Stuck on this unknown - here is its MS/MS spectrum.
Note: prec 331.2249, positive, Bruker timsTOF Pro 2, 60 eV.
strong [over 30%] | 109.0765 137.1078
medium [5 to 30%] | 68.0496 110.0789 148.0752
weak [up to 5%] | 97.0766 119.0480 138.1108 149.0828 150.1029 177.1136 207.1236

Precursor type [M+H]+; M(neutral) = 331.2249 - 1.0073 = 330.2176 Da.
Searched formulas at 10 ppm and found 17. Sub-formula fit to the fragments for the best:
C14H27FN6O2 -1.0 ppm, 84%
C17H26N6O +2.5 ppm, 91%
C17H34N2S2 +3.9 ppm, 83%
C16H30N2O5 +6.5 ppm, 83%
The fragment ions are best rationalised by C17H26N6O (delta +2.5 ppm, RDBE 8).
Taking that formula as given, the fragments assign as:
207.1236 C10H15N4O+, loss of C7H12N2
177.1136 C9H13N4+, loss of C8H14N2O
149.0828 C7H9N4+, loss of C10H18N2O
137.1078 C8H13N2+, loss of C9H14N4O
109.0765 C6H9N2+, loss of C11H18N4O
97.0766 C5H9N2+, loss of C12H18N4O
68.0496 C4H6N+, loss of C13H21N5O
Proposed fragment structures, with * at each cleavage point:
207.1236 *CNc1cc(N2CCCC2CO)ncn1
137.1078 *Cc1c(C)nn(CC)c1C
97.0766 *c1c(C)nn(*)c1C
68.0496 *C1CCCN1*
Our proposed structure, CCn1nc(C)c(CNc2cc(N3CCCC3CO)ncn2)c1C, matches the formula C17H26N6O.
